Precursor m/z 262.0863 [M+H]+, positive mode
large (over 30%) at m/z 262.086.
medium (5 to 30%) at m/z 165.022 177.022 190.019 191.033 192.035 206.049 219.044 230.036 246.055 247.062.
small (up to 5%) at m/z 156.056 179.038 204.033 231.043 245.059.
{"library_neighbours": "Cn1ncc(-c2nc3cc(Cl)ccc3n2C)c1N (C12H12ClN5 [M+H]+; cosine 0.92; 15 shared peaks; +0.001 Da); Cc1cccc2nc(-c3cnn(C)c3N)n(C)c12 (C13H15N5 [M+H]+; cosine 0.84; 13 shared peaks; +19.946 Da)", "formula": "C12H12ClN5", "fragments": "247.062 C11H10ClN5+, 246.055 C11H9ClN5+, 165.022 C8H6ClN2+", "smiles": "c1cc(Cl)c2c(c1)nc(-c1cnn(C)c1N)n2C", "instrument": "Bruker timsTOF Pro 2", "collision_energy": "stepped 20/40/60 eV"}
